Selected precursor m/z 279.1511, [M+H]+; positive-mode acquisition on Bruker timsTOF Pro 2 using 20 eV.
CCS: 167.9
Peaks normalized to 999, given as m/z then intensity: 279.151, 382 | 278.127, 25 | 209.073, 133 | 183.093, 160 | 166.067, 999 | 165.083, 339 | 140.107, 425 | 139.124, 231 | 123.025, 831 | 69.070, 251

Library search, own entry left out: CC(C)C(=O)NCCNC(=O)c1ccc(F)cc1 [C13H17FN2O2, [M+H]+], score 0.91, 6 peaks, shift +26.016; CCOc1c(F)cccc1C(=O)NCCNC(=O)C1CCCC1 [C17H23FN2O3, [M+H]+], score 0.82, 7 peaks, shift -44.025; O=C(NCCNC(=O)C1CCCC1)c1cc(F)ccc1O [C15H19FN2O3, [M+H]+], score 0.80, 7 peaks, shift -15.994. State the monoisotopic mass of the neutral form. 278.1431. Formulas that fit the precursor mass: C8H19FN8S (+0.3 ppm), C15H19FN2O2 (+2.8 ppm), C13H24FO3P (-3.2 ppm), C15H22N2OS (-5.3 ppm), C10H20ClFN6 (+5.8 ppm); 14 CHNOPSFCl formulas within 10 ppm. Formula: C15H19FN2O2. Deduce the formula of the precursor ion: C15H20FN2O2+. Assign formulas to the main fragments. 166.067 C9H9FNO+; 165.083 C9H10FN2+; 140.107 C8H14NO+; 123.025 C7H4FO+; 69.070 C5H9+. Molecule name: N-{2-[(4-fluorophenyl)formamido]ethyl}-2,2-dimethylbut-3-enamide. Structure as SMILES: C=CC(C)(C)C(=O)NCCNC(=O)c1ccc(F)cc1.
